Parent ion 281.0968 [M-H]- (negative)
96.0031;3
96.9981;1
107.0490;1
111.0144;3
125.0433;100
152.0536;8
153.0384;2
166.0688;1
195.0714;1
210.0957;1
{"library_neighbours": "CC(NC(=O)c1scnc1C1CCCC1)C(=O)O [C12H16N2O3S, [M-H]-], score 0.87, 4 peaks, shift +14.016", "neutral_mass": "282.1038", "formula": "C13H18N2O3S", "smiles": "CC(C(=O)O)N(C)C(=O)c1scnc1C1CCCC1", "instrument": "Bruker timsTOF Pro 2", "collision_energy": "40 eV", "ccs": "166.5"}
